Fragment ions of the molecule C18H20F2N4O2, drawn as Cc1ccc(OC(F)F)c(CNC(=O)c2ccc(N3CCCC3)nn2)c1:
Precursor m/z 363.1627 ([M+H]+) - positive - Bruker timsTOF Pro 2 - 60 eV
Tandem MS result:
strong (>30%): 77.0392 103.0546 120.0812 123.0609
medium (5-30%): 78.0364 80.0499 81.0454 91.0549 92.0511 94.0657 95.0608 97.0454 104.0516 105.0518 106.0409 108.0558 121.0649 131.0610 148.0781 176.0819
